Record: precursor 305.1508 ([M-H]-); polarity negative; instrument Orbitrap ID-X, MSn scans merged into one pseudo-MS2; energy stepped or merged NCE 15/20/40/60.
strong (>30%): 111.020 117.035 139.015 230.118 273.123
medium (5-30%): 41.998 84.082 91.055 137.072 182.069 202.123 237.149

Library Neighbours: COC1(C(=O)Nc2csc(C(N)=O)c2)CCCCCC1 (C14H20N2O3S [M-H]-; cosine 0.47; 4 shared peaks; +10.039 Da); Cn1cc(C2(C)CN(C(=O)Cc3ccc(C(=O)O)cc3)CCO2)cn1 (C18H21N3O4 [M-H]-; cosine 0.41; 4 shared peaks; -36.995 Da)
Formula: C16H22N2O4
Precursor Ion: C16H21N2O4-
Name: Diatretol
Smiles: COC1(CC(C)C)NC(=O)C(O)(Cc2ccccc2)NC1=O
Main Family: Tricholomataceae
